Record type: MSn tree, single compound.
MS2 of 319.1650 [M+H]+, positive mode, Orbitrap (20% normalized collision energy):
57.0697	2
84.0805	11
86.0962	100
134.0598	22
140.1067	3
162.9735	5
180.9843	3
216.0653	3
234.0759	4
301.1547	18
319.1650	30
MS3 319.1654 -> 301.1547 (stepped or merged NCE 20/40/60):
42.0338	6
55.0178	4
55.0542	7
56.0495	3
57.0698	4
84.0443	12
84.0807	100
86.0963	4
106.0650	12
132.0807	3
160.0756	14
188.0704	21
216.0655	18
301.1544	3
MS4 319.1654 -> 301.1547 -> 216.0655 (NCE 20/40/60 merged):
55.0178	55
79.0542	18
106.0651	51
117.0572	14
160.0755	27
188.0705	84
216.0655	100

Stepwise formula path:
C17H23N2O4+ -(H2O)-> C17H21N2O3+ -(C5H11N)-> C12H10NO3+
Candidate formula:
C17H22N2O4
SMILES:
Cc1ccc(NC(=O)C2CC(=O)N(CC(C)C)C2)cc1C(=O)O
